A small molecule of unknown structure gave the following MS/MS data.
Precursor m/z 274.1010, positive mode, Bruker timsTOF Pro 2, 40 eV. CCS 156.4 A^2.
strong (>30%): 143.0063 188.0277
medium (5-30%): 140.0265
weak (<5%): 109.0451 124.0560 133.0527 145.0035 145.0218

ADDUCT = [M+H]+
NEUTRAL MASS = 273.0932
PRECURSOR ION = C13H18ClFNO2+
FRAGMENTS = 188.0277 C8H8ClFNO+; 143.0063 C7H5ClF+; 140.0265 C7H7ClN+; 109.0451 C7H6F+
DIAGNOSTIC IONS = 109.0451 = fluorobenzyl
FORMULA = C13H17ClFNO2
RDBE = 5
GROUPS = amide, alcohol, benzene ring, aryl fluoride, aryl chloride
SMILES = c1(Cl)cccc(F)c1CC(=O)NC(C)(C)CCO
NAME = 2-(2-chloro-6-fluorophenyl)-N-(4-hydroxy-2-methylbutan-2-yl)acetamide
